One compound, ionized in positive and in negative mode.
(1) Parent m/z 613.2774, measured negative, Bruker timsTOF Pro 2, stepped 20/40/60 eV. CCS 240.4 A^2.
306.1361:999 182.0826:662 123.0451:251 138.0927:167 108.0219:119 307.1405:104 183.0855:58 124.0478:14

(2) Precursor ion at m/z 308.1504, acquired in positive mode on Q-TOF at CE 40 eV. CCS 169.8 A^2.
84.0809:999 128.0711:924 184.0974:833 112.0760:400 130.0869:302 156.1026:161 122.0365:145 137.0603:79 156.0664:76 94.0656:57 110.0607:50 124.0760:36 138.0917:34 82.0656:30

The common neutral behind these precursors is 307.1423 from 613.2774 as [2M-H]-; 307.1431 from 308.1504 as [M+H]+.
Question: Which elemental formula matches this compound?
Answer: C16H21NO5
Question: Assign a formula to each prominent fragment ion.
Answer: from the [2M-H]- precursor, 306.1361 C16H20NO5-, 182.0826 C9H12NO3-, 138.0927 C8H12NO-, 123.0451 C7H7O2-, 108.0219 C6H4O2-
Question: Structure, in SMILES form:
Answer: C(CC(=O)N1CCCC(C(=O)O)C1)Oc1ccccc1OC
Question: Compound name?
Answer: 1-[3-(2-methoxyphenoxy)propanoyl]piperidine-3-carboxylic acid
